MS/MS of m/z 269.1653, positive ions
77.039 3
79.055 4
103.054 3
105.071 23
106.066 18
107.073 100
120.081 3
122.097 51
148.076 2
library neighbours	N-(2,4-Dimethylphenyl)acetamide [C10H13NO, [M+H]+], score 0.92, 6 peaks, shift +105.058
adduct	[M+H-2H2O]+
candidate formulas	C17H24N2O3 (+1.5 ppm), C15H29O4P (-3.9 ppm), C11H25N6O2P (+4.9 ppm), C12H24F4N2O2 (+5.8 ppm), C15H23F3N2O (+9.5 ppm); 15 CHNOPSFCl formulas within 10 ppm
formula	C17H24N2O3
fragments	122.097 C8H12N+, 120.081 C8H10N+, 107.073 C7H9N+, 106.066 C7H8N+, 105.071 C8H9+, 79.055 C6H7+, 77.039 C6H5+
rdbe	7
smiles	COC(=O)CN1CCC(NC2CCOc3ccccc32)CC1
instrument	Bruker timsTOF Pro 2
collision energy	40 eV
ccs	165.5
